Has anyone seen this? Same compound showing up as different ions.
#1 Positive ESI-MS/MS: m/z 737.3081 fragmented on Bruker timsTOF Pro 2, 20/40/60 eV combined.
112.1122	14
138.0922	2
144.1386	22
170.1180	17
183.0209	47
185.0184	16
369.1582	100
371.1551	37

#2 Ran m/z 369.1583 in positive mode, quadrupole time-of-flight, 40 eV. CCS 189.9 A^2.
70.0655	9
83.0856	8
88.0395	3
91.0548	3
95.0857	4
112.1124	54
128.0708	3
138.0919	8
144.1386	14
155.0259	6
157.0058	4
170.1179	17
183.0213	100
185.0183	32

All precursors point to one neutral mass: 368.1504 from 737.3081 as [2M+H]+; 368.1510 from 369.1583 as [M+H]+.
Molecular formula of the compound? C18H25ClN2O4
What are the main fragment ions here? from the [2M+H]+ precursor, 369.1582 C18H26ClN2O4+; 183.0209 C9H8ClO2+; 170.1180 C9H16NO2+; 144.1386 C8H18NO+; 112.1122 C7H14N+
What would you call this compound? N-[(8-chloro-2,3-dihydro-1,4-benzodioxin-6-yl)methyl]-4-methoxy-3,3-dimethylpiperidine-1-carboxamide
Give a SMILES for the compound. COC1CCN(C(=O)NCc2cc(Cl)c3c(c2)OCCO3)CC1(C)C
